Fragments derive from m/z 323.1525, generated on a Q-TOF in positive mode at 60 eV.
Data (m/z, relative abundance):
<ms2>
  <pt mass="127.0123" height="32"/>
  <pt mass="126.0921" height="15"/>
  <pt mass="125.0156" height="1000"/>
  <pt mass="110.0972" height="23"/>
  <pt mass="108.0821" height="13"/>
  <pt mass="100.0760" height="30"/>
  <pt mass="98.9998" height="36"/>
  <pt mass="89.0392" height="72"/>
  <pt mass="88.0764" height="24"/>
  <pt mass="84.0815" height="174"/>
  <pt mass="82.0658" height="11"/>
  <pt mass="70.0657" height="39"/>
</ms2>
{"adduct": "[M+H]+", "formula": "C17H23ClN2O2", "smiles": "O=C(Cc1ccc(Cl)cc1)N1CCC(N2CCC(O)C2)CC1", "name": "2-(4-chlorophenyl)-1-[4-(3-hydroxypyrrolidin-1-yl)piperidin-1-yl]ethan-1-one"}
